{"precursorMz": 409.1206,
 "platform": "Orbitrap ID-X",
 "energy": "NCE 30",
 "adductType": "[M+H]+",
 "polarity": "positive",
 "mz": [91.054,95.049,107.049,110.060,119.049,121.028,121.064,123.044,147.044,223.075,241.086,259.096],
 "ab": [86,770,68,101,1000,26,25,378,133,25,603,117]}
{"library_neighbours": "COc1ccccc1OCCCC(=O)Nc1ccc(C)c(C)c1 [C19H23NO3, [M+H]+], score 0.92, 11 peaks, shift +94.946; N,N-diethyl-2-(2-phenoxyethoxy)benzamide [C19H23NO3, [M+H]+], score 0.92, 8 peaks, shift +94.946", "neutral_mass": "408.1144", "formula": "C22H20N2O4S", "fragments": "241.086 C15H13O3+; 147.044 C9H7O2+; 123.044 C7H7O2+; 119.049 C8H7O+; 110.060 C6H8NO+; 107.049 C7H7O+; 95.049 C6H7O+; 91.054 C7H7+", "smiles": "N(C(=S)NC(=O)c1ccccc1OCCOc1ccccc1)c1ccccc1O"}
